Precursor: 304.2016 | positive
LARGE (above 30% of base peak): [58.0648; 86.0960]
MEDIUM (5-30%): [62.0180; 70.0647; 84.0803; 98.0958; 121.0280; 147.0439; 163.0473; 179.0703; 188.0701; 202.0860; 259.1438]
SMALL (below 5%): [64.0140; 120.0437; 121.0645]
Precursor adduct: [M+H]+. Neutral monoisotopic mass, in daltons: 303.1947. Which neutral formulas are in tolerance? C17H25N3O2 (-1.2 ppm), C12H26ClN7 (+1.7 ppm), C14H26FN3O3 (-4.9 ppm); 6 CHNOPSFCl formulas within 5 ppm. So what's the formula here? C17H25N3O2. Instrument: Orbitrap ID-X. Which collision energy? NCE 45.
